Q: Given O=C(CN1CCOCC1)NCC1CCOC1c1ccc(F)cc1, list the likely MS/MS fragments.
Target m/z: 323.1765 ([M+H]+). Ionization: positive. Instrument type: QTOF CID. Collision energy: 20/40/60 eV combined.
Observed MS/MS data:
70.0653 : 35; 100.0761 : 999; 145.0979 : 21; 146.0529 : 71; 157.0977 : 251; 161.0765 : 54; 323.1773 : 309
CCS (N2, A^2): 173.6
